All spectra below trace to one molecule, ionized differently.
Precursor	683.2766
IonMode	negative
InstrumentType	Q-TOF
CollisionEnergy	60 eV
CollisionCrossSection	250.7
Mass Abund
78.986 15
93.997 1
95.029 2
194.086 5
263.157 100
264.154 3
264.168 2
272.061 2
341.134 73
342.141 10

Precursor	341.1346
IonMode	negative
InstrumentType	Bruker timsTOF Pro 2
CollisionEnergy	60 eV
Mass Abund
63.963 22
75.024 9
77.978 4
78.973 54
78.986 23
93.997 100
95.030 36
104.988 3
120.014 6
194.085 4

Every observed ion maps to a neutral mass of 342.1419 from 683.2766 as [2M-H]-, 342.1419 from 341.1346 as [M-H]-.
{"formula": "C16H23FN2O3S", "fragments": "from the [2M-H]- precursor, 263.157 C15H20FN2O-; 78.986 CH3O2S-", "smiles": "CC(NS(C)(=O)=O)C(=O)NC(c1cccc(F)c1)C1CCCC1"}
